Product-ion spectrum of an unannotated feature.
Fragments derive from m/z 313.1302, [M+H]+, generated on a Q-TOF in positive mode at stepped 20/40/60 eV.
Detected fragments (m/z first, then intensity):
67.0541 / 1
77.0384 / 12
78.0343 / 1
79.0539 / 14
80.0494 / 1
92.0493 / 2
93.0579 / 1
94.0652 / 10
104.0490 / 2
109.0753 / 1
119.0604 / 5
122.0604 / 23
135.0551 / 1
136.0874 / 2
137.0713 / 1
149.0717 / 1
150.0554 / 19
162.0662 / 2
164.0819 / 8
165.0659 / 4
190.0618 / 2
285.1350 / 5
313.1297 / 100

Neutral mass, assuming [M+H]+: 313.1302 - 1.0073 = 312.1229 Da.
Even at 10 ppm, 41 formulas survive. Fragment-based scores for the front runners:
C9H16N10OS 0.0 ppm, 100%
C13H17FN4O4 -1.5 ppm, 100%
C16H16N4O3 +2.2 ppm, 100%
C14H21N2O4P -3.1 ppm, 100%
C15H21ClN2O3 -3.7 ppm, 100%
Result: C16H16N4O3 (+2.2 ppm, RDBE 11). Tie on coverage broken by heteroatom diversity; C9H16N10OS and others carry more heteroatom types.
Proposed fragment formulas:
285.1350 C15H17N4O2+, loss of carbon monoxide (CO)
165.0659 C8H9N2O2+, loss of C8H8N2O
164.0819 C8H10N3O+, loss of C8H7NO2
150.0554 C8H8NO2+, loss of C8H9N3O
122.0604 C7H8NO+, loss of C9H9N3O2
119.0604 C7H7N2+, loss of C9H10N2O3
94.0652 C6H8N+, loss of C10H9N3O3
Annotation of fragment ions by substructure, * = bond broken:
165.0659 *NC(=O)c1cc(CC)[nH]c(=O)c1
164.0819 *Nc1cc(-c2ccco2)nn1C
150.0554 *C(=O)c1cc(CC)[nH]c(=O)c1
122.0604 *c1cc(CC)[nH]c(=O)c1
These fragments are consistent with 6-ethyl-N-[3-(furan-2-yl)-1-methyl-1H-pyrazol-5-yl]-2-oxo-1,2-dihydropyridine-4-carboxamide, C16H16N4O3 (C(C)c1cc(C(=O)Nc2cc(-c3ccco3)nn2C)cc(=O)[nH]1).
Some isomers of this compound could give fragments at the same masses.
